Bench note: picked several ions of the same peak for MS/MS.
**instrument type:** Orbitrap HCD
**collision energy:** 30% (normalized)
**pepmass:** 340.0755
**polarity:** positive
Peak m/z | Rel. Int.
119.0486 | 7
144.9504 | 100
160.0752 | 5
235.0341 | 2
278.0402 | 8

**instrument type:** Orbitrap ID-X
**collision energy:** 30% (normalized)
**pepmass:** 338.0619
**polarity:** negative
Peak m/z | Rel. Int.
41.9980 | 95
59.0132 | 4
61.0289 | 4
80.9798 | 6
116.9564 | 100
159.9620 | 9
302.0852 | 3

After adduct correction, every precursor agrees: 339.0682 from 340.0755 as [M+H]+, 339.0692 from 338.0619 as [M-H]-.
{"formula": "C16H18ClNO3S", "fragments": "from the [M-H]- precursor, 159.9620 C5H3ClNOS-, 116.9564 C4H2ClS-, 80.9798 C4HS-, 59.0132 C2H3O2-, 41.9980 CNO-", "smiles": "Cc1ccc(C(CNC(=O)c2ccc(Cl)s2)OCCO)cc1"}
